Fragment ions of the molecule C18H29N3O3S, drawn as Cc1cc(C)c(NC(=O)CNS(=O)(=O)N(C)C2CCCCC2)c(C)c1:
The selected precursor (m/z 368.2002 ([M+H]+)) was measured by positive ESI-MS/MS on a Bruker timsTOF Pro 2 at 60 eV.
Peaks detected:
TALL at m/z 119.086 [C9H11+]	134.097 [C9H12N+]	136.112 [C9H14N+]	147.092 [C9H11N2+]	176.095 [C10H12N2O+].
MEDIUM at m/z 83.086 [C6H11+]	91.055	121.089 [C8H11N+].
